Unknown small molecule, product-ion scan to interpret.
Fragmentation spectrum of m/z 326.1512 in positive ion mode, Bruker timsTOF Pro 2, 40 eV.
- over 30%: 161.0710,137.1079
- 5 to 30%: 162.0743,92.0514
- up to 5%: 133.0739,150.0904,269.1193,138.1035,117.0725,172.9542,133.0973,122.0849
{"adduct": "[M+H]+", "formula": "C18H19N3O3", "smiles": "c1cc(NC(=O)Cn2c(=O)n(C)c3ccccc32)ccc1CCO", "name": "N-[4-(2-hydroxyethyl)phenyl]-2-(3-methyl-2-oxo-2,3-dihydro-1H-1,3-benzodiazol-1-yl)acetamide"}
